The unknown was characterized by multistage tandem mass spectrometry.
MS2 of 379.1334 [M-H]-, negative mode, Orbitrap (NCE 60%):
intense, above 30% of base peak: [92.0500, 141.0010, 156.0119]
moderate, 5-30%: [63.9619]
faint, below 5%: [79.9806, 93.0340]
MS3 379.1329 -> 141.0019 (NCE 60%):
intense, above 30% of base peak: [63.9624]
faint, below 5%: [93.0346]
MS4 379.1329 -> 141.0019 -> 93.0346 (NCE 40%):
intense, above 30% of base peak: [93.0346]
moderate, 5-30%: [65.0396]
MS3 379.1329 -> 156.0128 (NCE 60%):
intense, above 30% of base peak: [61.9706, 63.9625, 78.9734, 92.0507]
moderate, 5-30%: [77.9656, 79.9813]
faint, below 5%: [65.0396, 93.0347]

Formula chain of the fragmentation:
C18H23N2O5S- -(C12H18N2O3)-> C6H5O2S- -(OS)-> C6H5O-
C18H23N2O5S- -(C12H17NO3)-> C6H6NO2S-
FORMULA: C18H24N2O5S
SMILES: c1(S(=O)(=O)N2CCC(C(=O)NC(C)CC=C)CC2)ccc(C(=O)O)cc1
